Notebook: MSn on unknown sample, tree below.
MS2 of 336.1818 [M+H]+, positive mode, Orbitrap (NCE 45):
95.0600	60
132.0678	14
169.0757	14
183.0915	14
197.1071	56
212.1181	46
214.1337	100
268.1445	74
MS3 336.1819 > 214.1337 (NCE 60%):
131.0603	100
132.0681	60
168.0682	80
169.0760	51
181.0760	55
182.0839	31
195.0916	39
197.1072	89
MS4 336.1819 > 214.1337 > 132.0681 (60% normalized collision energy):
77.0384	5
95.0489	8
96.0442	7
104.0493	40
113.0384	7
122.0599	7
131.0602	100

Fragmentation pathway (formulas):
C19H22N5O+ -(C6H6N2O)-> C13H16N3+
Suggest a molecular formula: C19H21N5O. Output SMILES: CC(C(=O)N1CCC(c2ccc3cccnc3n2)CC1)n1cccn1.
